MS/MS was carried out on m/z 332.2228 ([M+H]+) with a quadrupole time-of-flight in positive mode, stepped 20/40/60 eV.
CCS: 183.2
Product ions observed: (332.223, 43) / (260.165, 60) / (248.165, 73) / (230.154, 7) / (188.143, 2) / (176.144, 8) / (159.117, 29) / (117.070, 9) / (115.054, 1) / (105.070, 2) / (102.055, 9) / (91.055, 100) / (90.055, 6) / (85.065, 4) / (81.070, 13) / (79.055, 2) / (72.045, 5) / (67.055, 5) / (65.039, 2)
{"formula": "C20H29NO3", "name": "3-(oxan-4-yloxy)-N-(2-phenylcyclohexyl)propanamide", "smiles": "O=C(CCOC1CCOCC1)NC1CCCCC1c1ccccc1"}
